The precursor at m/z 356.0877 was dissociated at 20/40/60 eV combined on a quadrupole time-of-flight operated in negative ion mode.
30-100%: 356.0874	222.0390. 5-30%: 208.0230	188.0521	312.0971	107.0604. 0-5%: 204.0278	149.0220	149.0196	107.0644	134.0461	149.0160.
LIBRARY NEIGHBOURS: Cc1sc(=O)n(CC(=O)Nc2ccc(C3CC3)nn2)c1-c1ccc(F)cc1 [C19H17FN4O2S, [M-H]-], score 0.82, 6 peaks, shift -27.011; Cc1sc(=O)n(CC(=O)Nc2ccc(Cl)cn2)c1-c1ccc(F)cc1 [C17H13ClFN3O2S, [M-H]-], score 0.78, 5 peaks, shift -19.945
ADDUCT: [M-H]-
CANDIDATE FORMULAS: C18H16FN3O2S (+0.7 ppm), C10H20N3O9P (+3.5 ppm), C19H17FNO3P (+5.5 ppm); 99 CHNOPSFCl formulas within 10 ppm
FORMULA: C18H16FN3O2S
PRECURSOR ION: C18H15FN3O2S-
FRAGMENTS: 312.0971 C17H15FN3S-, 222.0390 C11H9FNOS-, 107.0604 C6H7N2-
RDBE: 12
SMILES: C(=O)(Cn1c(-c2ccc(F)cc2)c(C)sc1=O)Nc1ncccc1C
